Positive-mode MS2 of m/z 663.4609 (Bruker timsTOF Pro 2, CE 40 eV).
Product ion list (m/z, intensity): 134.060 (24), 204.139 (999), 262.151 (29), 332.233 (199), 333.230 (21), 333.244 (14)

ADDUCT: [2M+H]+
FORMULA: C19H29N3O2
PRECURSOR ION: C38H59N6O4+
SMILES: Cc1c(NC(C)C(C)C)cccc1C(=O)NC1CCC(=O)N(C)C1
